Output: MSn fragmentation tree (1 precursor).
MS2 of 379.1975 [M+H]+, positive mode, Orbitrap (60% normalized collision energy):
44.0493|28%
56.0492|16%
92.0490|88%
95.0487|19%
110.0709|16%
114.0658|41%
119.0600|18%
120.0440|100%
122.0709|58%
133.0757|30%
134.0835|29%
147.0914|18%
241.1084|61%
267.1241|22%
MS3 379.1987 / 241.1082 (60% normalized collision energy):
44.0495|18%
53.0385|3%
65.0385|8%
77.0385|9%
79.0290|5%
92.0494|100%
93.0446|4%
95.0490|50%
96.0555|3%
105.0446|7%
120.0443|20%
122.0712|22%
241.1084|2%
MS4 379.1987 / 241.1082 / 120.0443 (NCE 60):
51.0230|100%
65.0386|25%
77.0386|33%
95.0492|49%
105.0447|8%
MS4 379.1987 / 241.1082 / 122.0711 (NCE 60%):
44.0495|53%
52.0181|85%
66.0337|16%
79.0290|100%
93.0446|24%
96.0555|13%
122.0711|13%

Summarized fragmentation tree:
C19H23N8O+, minus C6H10N4 gives C13H13N4O+, minus C6H7N3 gives C7H6NO+
C19H23N8O+, minus C6H10N4 gives C13H13N4O+, minus C7H5NO gives C6H8N3+
{"formula": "C19H22N8O", "smiles": "Cc1nc(CN2CCN(c3ccc(C(=O)Nc4ccccc4)nn3)CC2)n[nH]1"}
